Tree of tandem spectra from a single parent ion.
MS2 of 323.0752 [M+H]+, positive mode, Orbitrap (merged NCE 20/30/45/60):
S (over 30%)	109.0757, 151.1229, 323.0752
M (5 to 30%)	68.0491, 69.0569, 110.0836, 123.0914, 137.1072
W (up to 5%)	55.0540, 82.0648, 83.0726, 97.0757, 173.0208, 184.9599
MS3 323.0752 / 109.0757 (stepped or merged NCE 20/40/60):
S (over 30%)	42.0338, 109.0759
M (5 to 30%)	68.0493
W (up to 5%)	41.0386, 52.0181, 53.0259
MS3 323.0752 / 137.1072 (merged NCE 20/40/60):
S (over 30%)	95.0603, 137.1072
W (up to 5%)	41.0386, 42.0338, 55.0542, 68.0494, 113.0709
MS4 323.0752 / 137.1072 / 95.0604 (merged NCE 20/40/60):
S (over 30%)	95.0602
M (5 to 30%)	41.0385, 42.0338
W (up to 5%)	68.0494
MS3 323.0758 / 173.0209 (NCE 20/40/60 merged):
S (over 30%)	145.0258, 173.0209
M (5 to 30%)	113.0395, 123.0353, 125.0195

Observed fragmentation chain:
C15H20BrN2O+, minus C9H11BrO gives C6H9N2+
C15H20BrN2O+, minus C7H7BrO gives C8H13N2+, minus C3H6 gives C5H7N2+
Based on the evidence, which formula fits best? C15H19BrN2O. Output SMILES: Cc1n[nH]c(C)c1CCCCOc1ccc(Br)cc1.
